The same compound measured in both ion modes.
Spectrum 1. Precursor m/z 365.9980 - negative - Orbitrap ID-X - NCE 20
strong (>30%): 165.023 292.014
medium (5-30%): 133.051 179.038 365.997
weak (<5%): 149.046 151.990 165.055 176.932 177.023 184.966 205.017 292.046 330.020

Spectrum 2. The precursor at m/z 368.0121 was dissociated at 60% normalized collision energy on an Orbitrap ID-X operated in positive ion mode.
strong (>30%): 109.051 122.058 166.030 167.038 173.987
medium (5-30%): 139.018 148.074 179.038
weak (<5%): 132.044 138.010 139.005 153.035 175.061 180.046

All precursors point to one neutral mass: 367.0053 from 365.9980 as [M-H]-; 367.0048 from 368.0121 as [M+H]+.
FORMULA: C14H11Cl2N5OS
FRAGMENTS: from the [M+H]+ precursor, 179.038 C7H7N4S+; 173.987 C7H6Cl2N+; 167.038 C6H7N4S+; 166.030 C6H6N4S+; 138.010 C7H5ClN+
SMILES: Cc1cc(SCC(=O)Nc2c(Cl)cccc2Cl)n2cnnc2n1
